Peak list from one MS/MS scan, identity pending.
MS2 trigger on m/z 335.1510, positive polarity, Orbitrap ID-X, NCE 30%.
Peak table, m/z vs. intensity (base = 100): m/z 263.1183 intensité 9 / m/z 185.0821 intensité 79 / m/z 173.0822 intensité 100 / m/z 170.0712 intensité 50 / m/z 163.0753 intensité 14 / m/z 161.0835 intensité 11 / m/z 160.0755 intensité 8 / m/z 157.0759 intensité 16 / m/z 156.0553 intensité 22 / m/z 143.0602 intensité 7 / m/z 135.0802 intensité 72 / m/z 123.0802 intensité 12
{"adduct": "[M+H]+", "fragments": "185.0821 C10H9N4+, 173.0822 C9H9N4+, 157.0759 C10H9N2+, 156.0553 C9H6N3+, 135.0802 C9H11O+", "formula": "C19H18N4O2", "groups": "amide; benzene ring", "smiles": "Cc1cc(C)cc(OCC(=O)NN=Cc2cnc3ccccc3n2)c1"}
